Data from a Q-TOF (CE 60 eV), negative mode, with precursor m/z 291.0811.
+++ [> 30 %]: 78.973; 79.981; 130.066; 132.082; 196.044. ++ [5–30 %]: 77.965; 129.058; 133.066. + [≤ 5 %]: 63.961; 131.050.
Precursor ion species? [M-H]-. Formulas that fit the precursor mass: C14H16N2O3S (+0.7 ppm), C14H13F5O (-1.0 ppm), C19H13FO2 (-5.4 ppm); 48 CHNOPSFCl formulas within 10 ppm. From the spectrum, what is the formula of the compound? C14H16N2O3S. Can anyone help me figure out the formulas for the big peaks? 196.044 C9H10NO2S-; 79.981 H2NO2S-; 78.973 HNO2S-; 77.965 NO2S-; 63.961 O2S-. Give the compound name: N-[2-(1,2-oxazol-4-yl)ethyl]-2,3-dihydro-1H-indene-5-sulfonamide. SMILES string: O=S(=O)(NCCc1cnoc1)c1ccc2c(c1)CCC2.
